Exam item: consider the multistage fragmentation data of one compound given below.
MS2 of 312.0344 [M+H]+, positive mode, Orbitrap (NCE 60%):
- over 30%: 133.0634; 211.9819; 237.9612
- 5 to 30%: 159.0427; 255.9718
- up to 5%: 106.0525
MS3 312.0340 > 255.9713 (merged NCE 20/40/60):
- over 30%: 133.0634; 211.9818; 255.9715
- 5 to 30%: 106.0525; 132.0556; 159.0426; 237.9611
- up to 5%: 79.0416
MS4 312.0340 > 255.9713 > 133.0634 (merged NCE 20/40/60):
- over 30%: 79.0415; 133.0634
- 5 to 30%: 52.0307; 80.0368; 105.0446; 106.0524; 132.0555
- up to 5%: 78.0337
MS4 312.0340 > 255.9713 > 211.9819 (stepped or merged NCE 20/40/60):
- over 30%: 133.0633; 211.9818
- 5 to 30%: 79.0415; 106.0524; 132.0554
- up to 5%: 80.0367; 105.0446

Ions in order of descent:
C12H15BrN3O2+ -(C4H8)-> C8H7BrN3O2+ -(CBrO2)-> C7H7N3+
C12H15BrN3O2+ -(C4H8)-> C8H7BrN3O2+ -(CO2)-> C7H7BrN3+
Identify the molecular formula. C12H14BrN3O2. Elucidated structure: CC(C)(C)OC(=O)Nc1ccc2ncc(Br)n2c1.
